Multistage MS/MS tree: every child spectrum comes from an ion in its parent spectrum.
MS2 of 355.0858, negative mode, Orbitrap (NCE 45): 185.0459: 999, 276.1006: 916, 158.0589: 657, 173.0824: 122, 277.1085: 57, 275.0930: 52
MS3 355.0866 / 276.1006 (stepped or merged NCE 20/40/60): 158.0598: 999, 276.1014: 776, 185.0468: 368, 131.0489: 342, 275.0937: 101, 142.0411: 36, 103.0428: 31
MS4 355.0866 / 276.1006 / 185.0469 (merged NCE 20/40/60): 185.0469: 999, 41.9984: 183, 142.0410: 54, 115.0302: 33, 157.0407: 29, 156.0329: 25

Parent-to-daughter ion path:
C17H15N4O3S-, minus CH3O2S gives C16H12N4O-, minus C7H7 gives C9H5N4O-
adduct: [M-H]-
formula: C17H16N4O3S
smiles: CS(=O)(=O)Cc1ccc(C(=O)Nc2cccc(-c3ncn[nH]3)c2)cc1
